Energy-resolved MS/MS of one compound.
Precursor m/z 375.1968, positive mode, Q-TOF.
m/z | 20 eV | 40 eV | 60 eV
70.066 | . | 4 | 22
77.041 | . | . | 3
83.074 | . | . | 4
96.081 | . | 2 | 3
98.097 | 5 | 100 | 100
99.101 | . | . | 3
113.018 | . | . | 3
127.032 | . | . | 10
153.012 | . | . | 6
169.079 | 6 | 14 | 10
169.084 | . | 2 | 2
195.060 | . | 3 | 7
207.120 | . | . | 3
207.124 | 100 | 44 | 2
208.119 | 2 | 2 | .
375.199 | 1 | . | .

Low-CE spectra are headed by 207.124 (C10H15N4O+); high-CE spectra are headed by 98.097 (C6H12N+).
What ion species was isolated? [M+H]+
Give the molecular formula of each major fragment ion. 207.124 C10H15N4O+, 169.079 C8H13N2S+, 98.097 C6H12N+, 70.066 C4H8N+
Which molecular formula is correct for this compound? C18H26N6OS
Write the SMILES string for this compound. CC1CCc2nc(NC(=O)Nc3ccn(C4CCN(C)CC4)n3)sc2C1
Q: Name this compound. 3-(6-methyl-4,5,6,7-tetrahydro-1,3-benzothiazol-2-yl)-1-[1-(1-methylpiperidin-4-yl)-1H-pyrazol-3-yl]urea
